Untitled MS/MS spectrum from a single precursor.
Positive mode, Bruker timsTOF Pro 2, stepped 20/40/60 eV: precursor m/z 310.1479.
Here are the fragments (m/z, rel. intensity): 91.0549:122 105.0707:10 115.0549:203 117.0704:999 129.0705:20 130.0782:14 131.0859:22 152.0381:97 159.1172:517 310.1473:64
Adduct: [M+H]+
Formula: C16H23NO3S
Smiles: CCS(=O)(=O)CC(=O)NCC1(C)CCCc2ccccc21
